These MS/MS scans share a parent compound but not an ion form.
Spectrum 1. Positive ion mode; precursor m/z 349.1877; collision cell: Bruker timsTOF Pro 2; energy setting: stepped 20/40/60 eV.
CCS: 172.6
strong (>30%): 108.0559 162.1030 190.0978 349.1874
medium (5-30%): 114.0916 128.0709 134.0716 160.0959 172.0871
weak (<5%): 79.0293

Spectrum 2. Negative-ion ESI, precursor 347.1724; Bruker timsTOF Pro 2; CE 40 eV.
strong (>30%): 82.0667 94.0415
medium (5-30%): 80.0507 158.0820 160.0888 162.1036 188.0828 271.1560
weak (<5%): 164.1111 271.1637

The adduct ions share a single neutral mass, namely 348.1804 from 349.1877 as [M+H]+; 348.1797 from 347.1724 as [M-H]-.
{"formula": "C17H24N4O4", "fragments": "from the [M+H]+ precursor, 190.0978 C10H12N3O+, 162.1030 C9H12N3+, 160.0959 C7H14NO3+, 134.0716 C7H8N3+, 108.0559 C5H6N3+", "smiles": "C1CC(C(=O)N2CCCC2(COC)C(=O)O)CCN1c1cnccn1", "name": "2-(methoxymethyl)-1-[1-(pyrazin-2-yl)piperidine-4-carbonyl]pyrrolidine-2-carboxylic acid"}
